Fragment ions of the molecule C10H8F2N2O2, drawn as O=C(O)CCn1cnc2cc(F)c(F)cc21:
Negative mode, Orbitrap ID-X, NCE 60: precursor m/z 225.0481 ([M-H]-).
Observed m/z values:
113.0143: 15.0 C7HN2-, 133.0206: 14.1 C7H2FN2-, 153.0268: 100.0 C7H3F2N2-
